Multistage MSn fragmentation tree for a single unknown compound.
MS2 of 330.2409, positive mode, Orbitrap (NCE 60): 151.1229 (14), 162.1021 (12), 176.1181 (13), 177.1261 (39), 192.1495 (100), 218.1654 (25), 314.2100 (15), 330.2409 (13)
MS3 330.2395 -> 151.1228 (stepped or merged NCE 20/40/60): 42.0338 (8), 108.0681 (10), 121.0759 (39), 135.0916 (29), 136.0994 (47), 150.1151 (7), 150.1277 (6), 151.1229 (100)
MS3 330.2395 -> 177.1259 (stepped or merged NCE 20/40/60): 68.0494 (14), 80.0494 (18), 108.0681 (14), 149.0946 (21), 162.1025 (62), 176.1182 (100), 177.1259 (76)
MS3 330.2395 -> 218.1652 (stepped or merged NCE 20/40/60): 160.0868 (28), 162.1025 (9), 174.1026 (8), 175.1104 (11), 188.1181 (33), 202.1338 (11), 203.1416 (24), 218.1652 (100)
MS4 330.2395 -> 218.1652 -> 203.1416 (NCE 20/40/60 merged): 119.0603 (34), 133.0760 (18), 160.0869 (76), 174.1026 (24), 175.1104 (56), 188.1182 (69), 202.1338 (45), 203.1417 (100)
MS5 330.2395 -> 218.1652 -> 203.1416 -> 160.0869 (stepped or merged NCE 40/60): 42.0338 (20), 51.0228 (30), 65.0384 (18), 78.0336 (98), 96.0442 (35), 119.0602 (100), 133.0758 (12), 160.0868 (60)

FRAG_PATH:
C17H28N7+ -(C8H13N5)-> C9H15N2+
C17H28N7+ -(C7H13N4)-> C10H15N3+
C17H28N7+ -(C4H8N4)-> C13H20N3+ -(CH3)-> C12H17N3+ -(C3H7)-> C9H10N3+
Adduct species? [M+H]+. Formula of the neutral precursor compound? C17H27N7. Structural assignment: Cc1nc(N2CCN(CCn3nccn3)CC2)cc(C(C)(C)C)n1.
